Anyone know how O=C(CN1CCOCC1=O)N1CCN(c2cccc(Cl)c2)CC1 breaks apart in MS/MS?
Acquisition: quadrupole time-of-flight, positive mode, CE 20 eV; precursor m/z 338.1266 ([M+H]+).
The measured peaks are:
# big peaks (30-100%)
114.0554; 142.0505
# mid-size peaks (5-30%)
197.0843; 338.1274
# small peaks (0-5%)
86.0608
Ion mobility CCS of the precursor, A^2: 174.3
